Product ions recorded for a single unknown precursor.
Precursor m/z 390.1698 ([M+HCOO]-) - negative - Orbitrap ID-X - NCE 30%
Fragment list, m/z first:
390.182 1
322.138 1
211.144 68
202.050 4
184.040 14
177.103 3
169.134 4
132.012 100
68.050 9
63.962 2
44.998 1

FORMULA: C15H27N3O4S
SMILES: C(=O)(CC1(C)CCS(=O)(=O)N1)N1CC(=O)N(C(C)C)C(C)(C)C1
